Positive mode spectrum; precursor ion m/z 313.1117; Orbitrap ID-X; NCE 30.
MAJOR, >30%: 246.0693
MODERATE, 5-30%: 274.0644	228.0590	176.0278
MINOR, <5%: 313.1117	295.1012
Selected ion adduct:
[M+H]+
Which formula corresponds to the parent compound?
C16H16N4OS
Assign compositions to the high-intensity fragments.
295.1012 C16H15N4S+, 228.0590 C12H10N3S+
Proposed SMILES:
CCc1cc(C(=O)NC2CC2)nc2cc(-c3ccsc3)nn12
Proposed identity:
N-CYCLOPROPYL-7-ETHYL-2-(THIOPHEN-3-YL)PYRAZOLO[1,5-A]PYRIMIDINE-5-CARBOXAMIDE
